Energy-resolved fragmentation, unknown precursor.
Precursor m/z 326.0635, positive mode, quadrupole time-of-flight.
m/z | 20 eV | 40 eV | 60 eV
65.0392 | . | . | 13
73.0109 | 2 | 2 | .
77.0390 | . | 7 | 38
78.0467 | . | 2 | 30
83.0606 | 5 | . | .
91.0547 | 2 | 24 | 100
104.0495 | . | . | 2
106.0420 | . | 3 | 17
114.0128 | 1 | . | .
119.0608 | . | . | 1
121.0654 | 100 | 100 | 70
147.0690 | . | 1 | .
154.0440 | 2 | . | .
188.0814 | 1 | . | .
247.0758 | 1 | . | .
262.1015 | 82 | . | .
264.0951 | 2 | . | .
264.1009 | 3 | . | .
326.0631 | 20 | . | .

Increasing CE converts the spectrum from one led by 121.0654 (C8H9O+) to one led by 91.0547 (C7H7+).
Q: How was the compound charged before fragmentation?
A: [M+H]+
Q: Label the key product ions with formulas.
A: 121.0654 C8H9O+; 91.0547 C7H7+; 78.0467 C6H6+; 77.0390 C6H5+; 65.0392 C5H5+
Q: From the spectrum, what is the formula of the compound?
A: C13H15N3O3S2
Q: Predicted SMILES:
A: C=CCNc1nnc(S(=O)(=O)Cc2cccc(OC)c2)s1
